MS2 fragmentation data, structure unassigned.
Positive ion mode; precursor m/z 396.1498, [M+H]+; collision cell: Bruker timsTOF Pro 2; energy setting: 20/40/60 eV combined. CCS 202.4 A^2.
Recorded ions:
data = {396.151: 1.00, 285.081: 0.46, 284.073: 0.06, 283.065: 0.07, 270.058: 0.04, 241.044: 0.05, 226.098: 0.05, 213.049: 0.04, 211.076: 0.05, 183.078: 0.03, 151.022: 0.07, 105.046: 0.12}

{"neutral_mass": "395.1416", "formula": "C20H21N5O2S", "rdbe": "13", "groups": "lactam; methoxy; thioether; benzene ring; pyridine", "smiles": "COc1ccc(-n2c(SC3CCCCNC3=O)nnc2-c2ccncc2)cc1"}
